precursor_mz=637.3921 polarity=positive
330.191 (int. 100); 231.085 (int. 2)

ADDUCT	[2M+Na]+
FORMULA	C15H25N5O2
SMILES	Cn1ccc(NC(=O)CCCNC(=O)NC2CCCCC2)n1
NAME	4-[(cyclohexylcarbamoyl)amino]-N-(1-methyl-1H-pyrazol-3-yl)butanamide
INSTRUMENT	Bruker timsTOF Pro 2
COLLISION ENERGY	40 eV
CCS	257.1
